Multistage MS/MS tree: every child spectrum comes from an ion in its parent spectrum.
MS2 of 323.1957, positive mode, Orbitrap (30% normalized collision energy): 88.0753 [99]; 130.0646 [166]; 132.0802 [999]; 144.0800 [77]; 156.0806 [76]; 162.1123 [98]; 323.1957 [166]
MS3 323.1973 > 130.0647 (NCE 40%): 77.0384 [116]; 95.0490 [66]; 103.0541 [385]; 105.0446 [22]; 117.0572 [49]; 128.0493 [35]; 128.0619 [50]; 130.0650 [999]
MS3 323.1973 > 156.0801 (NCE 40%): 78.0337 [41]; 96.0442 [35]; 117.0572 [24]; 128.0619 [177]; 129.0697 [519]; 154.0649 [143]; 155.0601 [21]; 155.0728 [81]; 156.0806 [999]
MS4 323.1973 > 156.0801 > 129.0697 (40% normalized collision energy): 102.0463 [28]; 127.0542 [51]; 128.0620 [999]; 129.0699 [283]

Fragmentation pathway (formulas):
C17H27N2O4+ -(C8H19NO4)-> C9H8N+
C17H27N2O4+ -(C6H17NO4)-> C11H10N+ -(CHN)-> C10H9+
1. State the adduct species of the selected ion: [M+H]+
2. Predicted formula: C17H26N2O4
3. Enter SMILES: COCC(O)CN(CCO)CC(O)Cn1ccc2ccccc21
4. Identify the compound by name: 1-[(2-HYDROXY-3-METHOXYPROPYL)(2-HYDROXYETHYL)AMINO]-3-(1H-INDOL-1-YL)PROPAN-2-OL
